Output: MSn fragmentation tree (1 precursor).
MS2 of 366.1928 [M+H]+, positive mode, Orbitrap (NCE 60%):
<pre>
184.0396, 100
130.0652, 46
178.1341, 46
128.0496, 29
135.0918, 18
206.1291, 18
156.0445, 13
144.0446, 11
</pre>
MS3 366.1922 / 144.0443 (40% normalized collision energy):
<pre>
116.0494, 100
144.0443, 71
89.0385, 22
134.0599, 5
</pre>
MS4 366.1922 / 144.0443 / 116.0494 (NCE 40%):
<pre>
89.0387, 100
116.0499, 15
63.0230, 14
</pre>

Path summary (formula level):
C20H24N5O2+, minus C11H18N4O gives C9H6NO+, minus CO gives C8H6N+
FORMULA	C20H23N5O2
SMILES	Cc1cc(C2CCCN(C(=O)Cn3cc(C(N)=O)c4ccccc43)C2)n[nH]1
